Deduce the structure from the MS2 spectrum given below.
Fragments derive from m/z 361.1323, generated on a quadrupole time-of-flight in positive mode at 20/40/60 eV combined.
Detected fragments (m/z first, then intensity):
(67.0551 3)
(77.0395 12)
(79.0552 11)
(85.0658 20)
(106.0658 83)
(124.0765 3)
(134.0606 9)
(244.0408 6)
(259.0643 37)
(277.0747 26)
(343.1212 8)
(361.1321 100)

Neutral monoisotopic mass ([M+H]+): 361.1323 - 1.0073 = 360.1250 Da
Within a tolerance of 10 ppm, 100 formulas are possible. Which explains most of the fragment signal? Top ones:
C19H21ClN2O3 +2.6 ppm, 97%
C17H17F5N2O -3.0 ppm, 100%
C18H21N2O4P +3.1 ppm, 97%
Tie-break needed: C19H21ClN2O3 = C17H17F5N2O on fragment coverage. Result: C19H21ClN2O3 (+2.6 ppm, RDBE 10).
Going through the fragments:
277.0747 C14H14ClN2O2+, loss of C5H8O
259.0643 C14H12ClN2O+, loss of C5H10O2
106.0658 C7H8N+, loss of C12H14ClNO3
85.0658 C5H9O+, loss of C14H13ClN2O2
77.0395 C6H5+, loss of C13H17ClN2O3; phenyl
So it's CCc1ccnc(C(=O)Nc2cc(Cl)ccc2OCC2CCCO2)c1, which fits C19H21ClN2O3.
